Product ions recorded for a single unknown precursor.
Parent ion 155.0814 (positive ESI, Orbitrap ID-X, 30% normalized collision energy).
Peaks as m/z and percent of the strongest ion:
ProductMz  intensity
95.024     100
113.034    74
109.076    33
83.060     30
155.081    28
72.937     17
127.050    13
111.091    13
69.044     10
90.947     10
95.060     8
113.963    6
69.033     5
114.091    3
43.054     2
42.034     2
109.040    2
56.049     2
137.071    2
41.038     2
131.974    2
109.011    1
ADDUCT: [M+H]+
FORMULA: C7H10N2O2
SMILES: OC(=O)c1ccnn1C(C)C
